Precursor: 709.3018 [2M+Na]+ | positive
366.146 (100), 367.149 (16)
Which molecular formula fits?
C15H25N3O4S
Any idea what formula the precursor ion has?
C30H50N6NaO8S2+
Major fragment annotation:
366.146 C15H25N3NaO4S+
Q: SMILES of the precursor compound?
Cc1csc(C(C)NC(=O)NCC2(OCCO)CCOCC2)n1
Instrument:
Bruker timsTOF Pro 2
Which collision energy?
40 eV
Collision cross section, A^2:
255.9
